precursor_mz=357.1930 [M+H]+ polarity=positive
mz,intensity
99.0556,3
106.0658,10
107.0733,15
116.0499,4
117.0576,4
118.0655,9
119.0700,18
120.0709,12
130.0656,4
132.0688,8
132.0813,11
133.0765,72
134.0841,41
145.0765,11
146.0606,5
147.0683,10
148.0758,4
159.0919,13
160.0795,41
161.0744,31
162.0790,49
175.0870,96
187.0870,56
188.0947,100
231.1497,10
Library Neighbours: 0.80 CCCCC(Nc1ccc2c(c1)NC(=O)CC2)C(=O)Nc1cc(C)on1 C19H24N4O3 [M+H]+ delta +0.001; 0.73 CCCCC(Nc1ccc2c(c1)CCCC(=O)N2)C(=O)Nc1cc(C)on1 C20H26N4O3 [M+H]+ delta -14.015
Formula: C19H24N4O3
Fragments: 188.0947 C11H12N2O+; 175.0870 C10H11N2O+; 133.0765 C8H9N2+
Groups: amide; lactam; aniline nitrogen; benzene ring
Smiles: CCCCC(Nc1ccc2c(c1)CCC(=O)N2)C(=O)Nc1cc(C)on1
Instrument: Bruker timsTOF Pro 2
Collision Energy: 60 eV
Ccs: 193.9
